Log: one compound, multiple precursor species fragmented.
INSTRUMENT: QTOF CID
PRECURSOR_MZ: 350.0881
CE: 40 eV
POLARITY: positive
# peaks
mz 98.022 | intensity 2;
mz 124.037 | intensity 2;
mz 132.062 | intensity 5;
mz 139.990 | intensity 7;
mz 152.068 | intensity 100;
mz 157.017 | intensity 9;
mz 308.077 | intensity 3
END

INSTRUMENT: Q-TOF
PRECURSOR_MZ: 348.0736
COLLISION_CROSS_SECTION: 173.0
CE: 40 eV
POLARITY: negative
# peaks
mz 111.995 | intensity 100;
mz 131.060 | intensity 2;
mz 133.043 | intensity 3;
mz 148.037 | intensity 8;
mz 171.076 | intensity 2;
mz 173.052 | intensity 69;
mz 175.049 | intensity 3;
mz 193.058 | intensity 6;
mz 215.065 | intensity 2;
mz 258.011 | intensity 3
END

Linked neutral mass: 349.0808 from 350.0881 as [M+H]+; 349.0809 from 348.0736 as [M-H]-
Q: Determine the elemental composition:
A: C14H15ClF3N3O2
Q: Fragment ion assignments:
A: from the [M-H]- precursor, 148.037 C6H5F3N-; 111.995 C5H3ClN-
Q: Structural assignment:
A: CC(=O)N1CC(NC(=O)c2ccncc2Cl)CCC1C(F)(F)F
Q: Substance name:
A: N-[1-acetyl-6-(trifluoromethyl)piperidin-3-yl]-3-chloropyridine-4-carboxamide
